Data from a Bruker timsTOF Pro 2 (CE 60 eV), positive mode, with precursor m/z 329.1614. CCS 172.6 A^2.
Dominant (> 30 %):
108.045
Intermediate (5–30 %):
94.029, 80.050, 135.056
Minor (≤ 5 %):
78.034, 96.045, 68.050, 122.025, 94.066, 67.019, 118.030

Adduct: [M+H]+
What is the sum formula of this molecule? C17H20N4O3
Which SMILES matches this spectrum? CNC(=O)c1cc(OC2CCN(C(=O)c3cc[nH]c3C)C2)ccn1
